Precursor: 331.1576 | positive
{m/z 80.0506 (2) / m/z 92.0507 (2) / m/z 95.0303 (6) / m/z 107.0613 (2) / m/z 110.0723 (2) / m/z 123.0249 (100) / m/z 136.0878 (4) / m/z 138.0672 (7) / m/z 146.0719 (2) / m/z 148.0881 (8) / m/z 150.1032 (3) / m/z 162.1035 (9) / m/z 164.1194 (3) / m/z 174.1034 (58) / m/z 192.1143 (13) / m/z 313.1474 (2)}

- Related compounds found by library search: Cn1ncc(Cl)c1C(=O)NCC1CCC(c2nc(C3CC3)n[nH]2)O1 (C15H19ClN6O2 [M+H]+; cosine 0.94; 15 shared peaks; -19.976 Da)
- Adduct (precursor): [M+H]+
- Which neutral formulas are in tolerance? C17H19FN4O2 (+3.4 ppm), C18H28Cl2O (-4.2 ppm), C9H23FN6O4S (+5.4 ppm), C12H20ClFN8 (+6.0 ppm), C12H22N6O3S (+8.8 ppm); 48 CHNOPSFCl formulas within 10 ppm
- Neutral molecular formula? C17H19FN4O2
- Structure, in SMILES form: O=C(NCC1CCC(c2nc(C3CC3)n[nH]2)O1)c1ccccc1F
- Instrument: Bruker timsTOF Pro 2
- Collision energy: 40 eV
- CCS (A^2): 175.9
